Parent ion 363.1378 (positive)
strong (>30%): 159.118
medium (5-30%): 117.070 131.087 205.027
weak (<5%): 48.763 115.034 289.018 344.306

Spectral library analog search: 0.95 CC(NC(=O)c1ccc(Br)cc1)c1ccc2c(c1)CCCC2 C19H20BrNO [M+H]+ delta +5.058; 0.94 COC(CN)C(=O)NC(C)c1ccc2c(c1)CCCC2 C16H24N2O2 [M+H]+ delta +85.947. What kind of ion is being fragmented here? [M+H]+. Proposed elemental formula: C18H22N2O4S. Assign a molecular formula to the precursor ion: C18H23N2O4S+. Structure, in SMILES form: CNS(=O)(=O)c1ccc(C(=O)NC(C)c2ccc3c(c2)CCCC3)o1. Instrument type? Bruker timsTOF Pro 2. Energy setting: 20/40/60 eV combined. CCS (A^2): 211.2.
